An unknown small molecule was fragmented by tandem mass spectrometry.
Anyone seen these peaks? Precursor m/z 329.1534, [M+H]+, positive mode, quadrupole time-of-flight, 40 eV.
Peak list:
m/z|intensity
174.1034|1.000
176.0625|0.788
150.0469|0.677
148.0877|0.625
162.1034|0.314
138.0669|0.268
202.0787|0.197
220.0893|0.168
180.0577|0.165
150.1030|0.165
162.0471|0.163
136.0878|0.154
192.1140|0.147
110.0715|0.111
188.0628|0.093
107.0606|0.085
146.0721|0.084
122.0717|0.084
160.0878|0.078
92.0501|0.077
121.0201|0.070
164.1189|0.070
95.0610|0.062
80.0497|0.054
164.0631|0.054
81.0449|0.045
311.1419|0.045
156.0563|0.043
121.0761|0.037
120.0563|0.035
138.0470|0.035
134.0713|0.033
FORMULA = C16H17FN6O
SMILES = C(#N)c1cnc(NCC2CCC(c3nc(C4CC4)n[nH]3)O2)c(F)c1
